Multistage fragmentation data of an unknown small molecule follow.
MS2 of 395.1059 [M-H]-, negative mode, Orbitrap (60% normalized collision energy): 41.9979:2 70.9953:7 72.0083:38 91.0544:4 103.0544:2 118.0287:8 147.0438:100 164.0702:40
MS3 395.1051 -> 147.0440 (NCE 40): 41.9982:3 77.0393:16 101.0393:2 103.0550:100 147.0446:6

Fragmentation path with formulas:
C21H19N2O4S- -(C12H12N2O2S)-> C9H7O2-
1. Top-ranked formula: C21H20N2O4S
2. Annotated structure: COc1ccccc1-c1nc(CC(=O)NC(Cc2ccccc2)C(=O)O)cs1
